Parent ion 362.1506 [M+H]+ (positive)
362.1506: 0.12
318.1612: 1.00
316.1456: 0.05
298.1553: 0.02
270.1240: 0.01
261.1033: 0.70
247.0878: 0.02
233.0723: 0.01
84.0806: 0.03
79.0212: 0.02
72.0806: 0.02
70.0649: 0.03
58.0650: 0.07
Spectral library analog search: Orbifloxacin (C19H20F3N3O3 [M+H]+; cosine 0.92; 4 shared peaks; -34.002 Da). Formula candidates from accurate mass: C10H24FN5O6S (+0.5 ppm), C18H20FN3O4 (-1.3 ppm), C12H28ClN3O5S (-1.4 ppm), C12H29FN3O2PS2 (+2.9 ppm); 41 CHNOPSFCl formulas within 5 ppm. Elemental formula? C18H20FN3O4. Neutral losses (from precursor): CO2 (carbon dioxide) to 318.1612, CH2O2 (formic acid (or H2O + CO)) to 316.1456. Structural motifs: carboxylic acid, tertiary amine, aniline nitrogen, benzene ring, pyridine, piperazine, aryl fluoride. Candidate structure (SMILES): CC1COc2c(N3CCN(C)CC3)c(F)cc3c(=O)c(C(=O)O)cn1c23. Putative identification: Levofloxacin. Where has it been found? Streptomyces hygroscopicus. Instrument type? Orbitrap ID-X. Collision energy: 30% (normalized).
